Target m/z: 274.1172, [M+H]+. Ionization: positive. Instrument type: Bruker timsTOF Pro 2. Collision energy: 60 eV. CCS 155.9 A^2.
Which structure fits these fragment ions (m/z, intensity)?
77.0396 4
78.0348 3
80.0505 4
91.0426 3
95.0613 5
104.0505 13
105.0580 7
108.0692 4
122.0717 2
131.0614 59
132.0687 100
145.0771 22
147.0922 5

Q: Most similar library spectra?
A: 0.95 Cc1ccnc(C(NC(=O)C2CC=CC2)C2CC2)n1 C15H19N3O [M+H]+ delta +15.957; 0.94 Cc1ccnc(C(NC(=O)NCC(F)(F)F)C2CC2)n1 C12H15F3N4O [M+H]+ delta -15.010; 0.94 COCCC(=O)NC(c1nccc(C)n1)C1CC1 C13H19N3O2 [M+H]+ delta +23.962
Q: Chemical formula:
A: C12H14F3N3O
Q: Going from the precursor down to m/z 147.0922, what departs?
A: C3H4F3NO
Q: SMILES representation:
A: Cc1ccnc(C(NC(=O)CC(F)(F)F)C2CC2)n1
